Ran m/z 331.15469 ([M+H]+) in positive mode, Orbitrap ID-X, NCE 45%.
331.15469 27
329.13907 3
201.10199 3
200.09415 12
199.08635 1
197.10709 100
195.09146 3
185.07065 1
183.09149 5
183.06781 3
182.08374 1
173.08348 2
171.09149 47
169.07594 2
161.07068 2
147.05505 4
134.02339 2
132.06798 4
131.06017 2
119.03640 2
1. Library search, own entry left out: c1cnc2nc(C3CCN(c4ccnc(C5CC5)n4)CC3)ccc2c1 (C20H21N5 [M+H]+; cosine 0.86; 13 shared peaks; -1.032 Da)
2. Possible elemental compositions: C20H18N4O (-2.0 ppm), C12H20ClFN8 (-2.8 ppm), C9H20F2N6O5 (+3.3 ppm); 25 CHNOPSFCl formulas within 5 ppm
3. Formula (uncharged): C20H18N4O
4. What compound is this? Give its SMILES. c1cnc2nc(C3CCN(c4nccc5occc45)CC3)ccc2c1
